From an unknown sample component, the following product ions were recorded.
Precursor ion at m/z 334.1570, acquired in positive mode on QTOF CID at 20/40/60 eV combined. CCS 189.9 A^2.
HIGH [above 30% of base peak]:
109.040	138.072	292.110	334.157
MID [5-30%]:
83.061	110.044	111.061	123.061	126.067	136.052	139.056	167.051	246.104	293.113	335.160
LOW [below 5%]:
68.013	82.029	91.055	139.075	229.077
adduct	[M+H]+
formula	C17H20FN3O3
smiles	Cc1cc(C(NC(=O)c2cn(C(C)C)nc2C)C(=O)O)ccc1F
